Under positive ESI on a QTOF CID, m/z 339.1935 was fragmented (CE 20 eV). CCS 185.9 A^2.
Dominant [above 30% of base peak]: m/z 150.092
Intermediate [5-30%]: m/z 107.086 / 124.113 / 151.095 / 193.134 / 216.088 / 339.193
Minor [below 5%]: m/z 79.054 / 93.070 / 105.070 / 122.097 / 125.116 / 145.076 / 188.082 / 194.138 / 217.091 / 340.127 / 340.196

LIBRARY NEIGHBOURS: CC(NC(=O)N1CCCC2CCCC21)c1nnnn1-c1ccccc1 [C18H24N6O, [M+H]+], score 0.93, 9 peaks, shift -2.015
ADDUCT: [M+H]+
NEUTRAL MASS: 338.1855
CANDIDATE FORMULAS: C17H26F4O2 (-2.0 ppm), C18H22N6O (+2.1 ppm), C11H27N6O4P (+9.1 ppm); 35 CHNOPSFCl formulas within 10 ppm
FORMULA: C18H22N6O
FRAGMENTS: 193.134 C11H17N2O+; 150.092 C9H12NO+; 124.113 C8H14N+
SMILES: CC(NC(=O)N1CC2CC=CCC2C1)c1nnnn1-c1ccccc1
